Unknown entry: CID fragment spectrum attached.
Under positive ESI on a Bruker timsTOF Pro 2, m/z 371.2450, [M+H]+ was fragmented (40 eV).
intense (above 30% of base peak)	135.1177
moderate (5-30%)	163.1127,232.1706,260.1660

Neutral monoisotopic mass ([M+H]+): 371.2450 - 1.0073 = 370.2377 Da
The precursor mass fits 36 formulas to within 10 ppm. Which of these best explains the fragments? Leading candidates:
C14H30N10S +0.4 ppm, 100%
C18H31FN4O3 -0.8 ppm, 100%
C21H30N4O2 +2.3 ppm, 100%
C16H31ClN8 +4.6 ppm, 100%
Explained-intensity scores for C21H30N4O2 and C14H30N10S are indistinguishable; the molecular formula is C21H30N4O2 (+2.3 ppm, RDBE 9).
Can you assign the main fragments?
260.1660 C16H22NO2+, loss of C5H9N3
232.1706 C15H22NO+, loss of C6H9N3O
163.1127 C11H15O+, loss of C10H16N4O
135.1177 C10H15+, loss of C11H16N4O2
With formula C21H30N4O2, the structure that explains the spectrum is O=C(NCCc1ncc[nH]1)C1CCCN1C(=O)C12CC3CC(CC(C3)C1)C2.
Some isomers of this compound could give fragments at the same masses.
